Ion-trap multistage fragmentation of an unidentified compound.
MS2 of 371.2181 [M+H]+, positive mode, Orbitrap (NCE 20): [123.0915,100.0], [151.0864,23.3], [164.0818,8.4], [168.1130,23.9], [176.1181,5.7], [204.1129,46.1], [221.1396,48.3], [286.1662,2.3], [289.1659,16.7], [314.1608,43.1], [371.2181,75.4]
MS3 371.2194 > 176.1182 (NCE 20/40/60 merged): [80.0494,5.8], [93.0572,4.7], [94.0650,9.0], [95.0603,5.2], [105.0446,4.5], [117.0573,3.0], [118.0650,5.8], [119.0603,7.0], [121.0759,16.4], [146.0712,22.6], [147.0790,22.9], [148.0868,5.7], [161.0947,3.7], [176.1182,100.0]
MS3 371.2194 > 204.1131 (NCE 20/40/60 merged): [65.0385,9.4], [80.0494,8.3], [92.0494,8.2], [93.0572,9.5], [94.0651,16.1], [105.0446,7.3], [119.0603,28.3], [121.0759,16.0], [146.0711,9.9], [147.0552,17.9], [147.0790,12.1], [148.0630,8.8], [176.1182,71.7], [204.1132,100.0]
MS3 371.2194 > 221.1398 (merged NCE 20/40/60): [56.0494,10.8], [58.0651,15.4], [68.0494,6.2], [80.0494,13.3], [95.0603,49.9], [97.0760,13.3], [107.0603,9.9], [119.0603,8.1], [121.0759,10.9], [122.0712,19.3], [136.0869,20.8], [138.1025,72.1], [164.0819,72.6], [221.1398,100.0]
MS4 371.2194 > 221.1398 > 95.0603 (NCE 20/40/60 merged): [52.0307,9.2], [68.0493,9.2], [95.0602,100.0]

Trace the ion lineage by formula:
C19H27N6O2+ -(C9H13N3O2)-> C10H14N3+
C19H27N6O2+ -(C8H13N3O)-> C11H14N3O+
C19H27N6O2+ -(C8H10N2O)-> C11H17N4O+ -(C6H10N2O)-> C5H7N2+
Q: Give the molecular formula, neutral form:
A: C19H26N6O2
Q: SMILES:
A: Cc1nn(C)c(C)c1CC(=O)NC1CC(=O)N(C2CC2)C1c1ccnn1C
